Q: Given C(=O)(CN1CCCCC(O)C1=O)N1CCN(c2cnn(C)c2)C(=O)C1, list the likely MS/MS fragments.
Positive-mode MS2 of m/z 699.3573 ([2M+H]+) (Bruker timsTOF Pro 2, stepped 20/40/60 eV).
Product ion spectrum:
mz,intensity
114.092,12
142.087,32
170.082,100
350.183,80
